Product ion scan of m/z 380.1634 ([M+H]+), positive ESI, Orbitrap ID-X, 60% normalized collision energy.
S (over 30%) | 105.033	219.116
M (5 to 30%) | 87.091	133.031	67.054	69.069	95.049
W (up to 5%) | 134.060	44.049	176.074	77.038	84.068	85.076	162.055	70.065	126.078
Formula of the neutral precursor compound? C18H25N3O4S
What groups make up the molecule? amide, tertiary amine, benzene ring, piperazine
Known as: N-(2-(4-(1,1-dioxidotetrahydro-2H-thiopyran-4-yl)piperazin-1-yl)-2-oxoethyl)benzamide
Any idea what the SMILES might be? O=C(NCC(=O)N1CCN(C2CCS(=O)(=O)CC2)CC1)c1ccccc1
